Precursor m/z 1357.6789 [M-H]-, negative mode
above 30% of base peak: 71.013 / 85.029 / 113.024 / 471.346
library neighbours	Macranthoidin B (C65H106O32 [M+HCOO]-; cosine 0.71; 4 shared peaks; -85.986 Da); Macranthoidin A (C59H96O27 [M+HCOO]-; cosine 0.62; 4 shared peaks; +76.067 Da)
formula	C67H106O28
fragments	471.346 C30H47O4-, 113.024 C5H5O3-, 85.029 C4H5O2-, 71.013 C3H3O2-
diagnostic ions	113.024 = hexuronic-acid or hexose ring fragment
rdbe	15
class	Prenol lipids / Terpene glycosides
smiles	C=CC(C)(O)CCC=C(C)C(=O)OC1CC2(C(=O)O)CCC3(C)C(=CCC4C5(C)CCC(OC6OC(COC7OCC(O)C(O)C7O)C(O)C(OC7OCC(O)C(O)C7O)C6OC6OC(CO)C(O)C(O)C6OC6OCC(O)C(O)C6O)C(C)(C)C5CCC43C)C2CC1(C)C
instrument	Orbitrap ID-X
collision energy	NCE 60
